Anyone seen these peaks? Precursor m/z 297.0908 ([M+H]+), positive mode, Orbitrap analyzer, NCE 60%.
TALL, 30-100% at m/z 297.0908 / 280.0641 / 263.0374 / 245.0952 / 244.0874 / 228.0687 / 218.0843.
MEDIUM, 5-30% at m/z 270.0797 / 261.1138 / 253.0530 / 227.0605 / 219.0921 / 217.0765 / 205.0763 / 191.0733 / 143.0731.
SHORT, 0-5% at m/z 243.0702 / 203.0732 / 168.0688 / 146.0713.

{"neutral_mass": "296.0829", "candidate_formulas": "C12H14FN4O2P (-1.1 ppm), C13H14ClFN4O (-1.7 ppm), C16H13ClN4 (+2.2 ppm), C5H16Cl2F2N8 (-2.6 ppm); 26 CHNOPSFCl formulas within 5 ppm", "formula": "C16H13ClN4", "groups": "benzene ring, pyridine, aryl chloride", "smiles": "Nc1ccc(-c2cnc(N)c(-c3ccc(Cl)cc3)c2)cn1"}
